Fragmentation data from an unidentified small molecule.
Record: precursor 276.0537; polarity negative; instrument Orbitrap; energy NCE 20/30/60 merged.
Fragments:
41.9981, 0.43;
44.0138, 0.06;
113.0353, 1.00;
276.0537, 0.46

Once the [M-H]- adduct is accounted for, M = 276.0537 + 1.0073 = 277.0610 Da.
formula_candidates=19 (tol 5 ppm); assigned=C13H12ClN3O2; error=-3.0 ppm; rdbe=9
Assigned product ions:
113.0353 C4H5N2O2-, loss of C9H6ClN
44.0138 CH2NO-, loss of C12H9ClN2O
41.9981 CNO-, loss of C12H11ClN2O; cyanate
Assign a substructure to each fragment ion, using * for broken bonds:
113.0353 *C1NC(=O)N(C)C1=O
Assigned: Necrostatin 2 / C13H12ClN3O2 / CN1C(=O)NC(Cc2c[nH]c3c(Cl)cccc23)C1=O
